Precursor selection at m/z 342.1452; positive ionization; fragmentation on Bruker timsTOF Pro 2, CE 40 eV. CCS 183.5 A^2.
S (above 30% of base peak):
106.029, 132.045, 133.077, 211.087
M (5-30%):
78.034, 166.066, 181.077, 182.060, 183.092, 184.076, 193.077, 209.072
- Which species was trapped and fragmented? [M+H]+
- Neutral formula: C18H19N3O4
- Connectivity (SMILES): CCN(Cc1ccccc1NC(=O)c1ccc(C(=O)O)nc1)C(C)=O
- Exam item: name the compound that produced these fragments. 5-({2-[(N-ethylacetamido)methyl]phenyl}carbamoyl)pyridine-2-carboxylic acid
